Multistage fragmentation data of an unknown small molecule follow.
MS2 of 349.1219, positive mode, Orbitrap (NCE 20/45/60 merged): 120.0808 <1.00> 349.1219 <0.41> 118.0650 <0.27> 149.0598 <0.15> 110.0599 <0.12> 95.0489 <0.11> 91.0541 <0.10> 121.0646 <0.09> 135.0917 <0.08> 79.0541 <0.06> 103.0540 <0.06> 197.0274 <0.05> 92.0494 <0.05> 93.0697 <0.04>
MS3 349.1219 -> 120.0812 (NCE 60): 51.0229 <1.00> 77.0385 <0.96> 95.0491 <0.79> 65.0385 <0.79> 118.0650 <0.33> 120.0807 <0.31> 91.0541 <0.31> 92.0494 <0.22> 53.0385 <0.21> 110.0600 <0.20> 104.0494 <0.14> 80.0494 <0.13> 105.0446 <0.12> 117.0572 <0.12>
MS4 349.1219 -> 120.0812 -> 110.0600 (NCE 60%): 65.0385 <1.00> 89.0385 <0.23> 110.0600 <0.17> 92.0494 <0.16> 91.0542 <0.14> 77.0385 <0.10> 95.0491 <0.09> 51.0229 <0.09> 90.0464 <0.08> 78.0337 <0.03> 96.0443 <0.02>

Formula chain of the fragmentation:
C17H21N2O4S+ -(C9H11NO4S)-> C8H10N+
Note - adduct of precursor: [M+H]+. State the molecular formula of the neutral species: C17H20N2O4S. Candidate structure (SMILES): CCc1cccnc1CNS(=O)(=O)c1cc(C(=O)O)cc(C)c1C.
